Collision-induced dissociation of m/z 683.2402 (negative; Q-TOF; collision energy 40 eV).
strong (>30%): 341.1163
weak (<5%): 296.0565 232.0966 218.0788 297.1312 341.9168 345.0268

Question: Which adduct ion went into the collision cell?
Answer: [2M-H]-
Question: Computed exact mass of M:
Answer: 342.1249
Question: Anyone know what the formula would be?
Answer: C15H22N2O5S
Question: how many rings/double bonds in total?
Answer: 6
